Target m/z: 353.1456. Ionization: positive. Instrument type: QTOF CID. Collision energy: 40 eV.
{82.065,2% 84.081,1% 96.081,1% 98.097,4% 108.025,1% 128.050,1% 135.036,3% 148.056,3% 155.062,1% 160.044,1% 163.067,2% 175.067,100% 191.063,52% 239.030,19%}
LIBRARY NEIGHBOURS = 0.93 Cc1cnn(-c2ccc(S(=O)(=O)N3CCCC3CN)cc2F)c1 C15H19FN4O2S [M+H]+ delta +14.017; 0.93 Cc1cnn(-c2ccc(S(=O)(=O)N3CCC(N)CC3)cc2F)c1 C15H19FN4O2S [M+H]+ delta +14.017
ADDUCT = [M+H]+
NEUTRAL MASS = 352.1369
CANDIDATE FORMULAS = C16H21FN4O2S (+4.0 ppm), C15H29ClN2OS2 (-7.6 ppm), C18H22ClFN2O2 (+8.3 ppm); 75 CHNOPSFCl formulas within 10 ppm
FORMULA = C16H21FN4O2S
FRAGMENTS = 239.030 C10H8FN2O2S+; 175.067 C10H8FN2+; 98.097 C6H12N+
SMILES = CNCC1CCCN1S(=O)(=O)c1ccc(-n2cc(C)cn2)c(F)c1
